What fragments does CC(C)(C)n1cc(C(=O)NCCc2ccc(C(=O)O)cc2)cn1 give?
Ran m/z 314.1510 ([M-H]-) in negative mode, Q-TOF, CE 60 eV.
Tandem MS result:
ABUNDANT (above 30% of base peak): 67.031 94.017 110.036
LESS ABUNDANT (5-30%): 92.026 123.093
LOW ABUNDANCE (below 5%): 122.035 214.098 169.077 65.015 123.041 91.056
Ion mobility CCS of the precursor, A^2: 177.6
